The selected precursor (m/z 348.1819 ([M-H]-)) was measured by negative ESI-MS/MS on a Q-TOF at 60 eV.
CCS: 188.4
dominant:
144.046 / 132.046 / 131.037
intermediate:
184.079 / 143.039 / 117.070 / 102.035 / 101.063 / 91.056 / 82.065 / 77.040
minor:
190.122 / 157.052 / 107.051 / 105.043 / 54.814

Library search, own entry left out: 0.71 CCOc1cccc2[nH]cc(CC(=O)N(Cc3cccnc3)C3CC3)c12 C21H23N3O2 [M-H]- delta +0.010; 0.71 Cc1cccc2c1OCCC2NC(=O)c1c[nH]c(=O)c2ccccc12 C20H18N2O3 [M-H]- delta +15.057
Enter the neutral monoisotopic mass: 349.1889
Q: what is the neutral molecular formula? C19H27NO5
Annotate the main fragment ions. 144.046 C9H6NO-, 132.046 C8H6NO-, 77.040 C6H5-
Suggested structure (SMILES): CC(C)CC(NC(=O)c1ccccc1COC1CCOCC1)C(=O)O
